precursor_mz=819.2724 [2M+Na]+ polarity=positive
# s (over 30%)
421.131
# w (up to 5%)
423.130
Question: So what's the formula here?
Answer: C20H22N4O3S
Question: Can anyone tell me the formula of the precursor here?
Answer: C40H44N8NaO6S2+
Question: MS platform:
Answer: Bruker timsTOF Pro 2
Question: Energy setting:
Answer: stepped 20/40/60 eV
Question: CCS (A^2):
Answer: 262.6
